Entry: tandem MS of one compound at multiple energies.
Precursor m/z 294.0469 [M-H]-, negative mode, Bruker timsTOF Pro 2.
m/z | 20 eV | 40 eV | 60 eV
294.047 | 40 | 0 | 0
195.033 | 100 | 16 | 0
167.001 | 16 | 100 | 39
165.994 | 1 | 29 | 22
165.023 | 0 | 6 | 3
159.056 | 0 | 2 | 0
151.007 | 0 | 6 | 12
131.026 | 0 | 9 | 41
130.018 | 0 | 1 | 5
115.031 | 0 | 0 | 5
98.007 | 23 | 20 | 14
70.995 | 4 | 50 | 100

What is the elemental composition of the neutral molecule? C13H14ClN3OS. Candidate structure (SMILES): CCNc1ccc(Cl)cc1NC(=O)c1scnc1C.
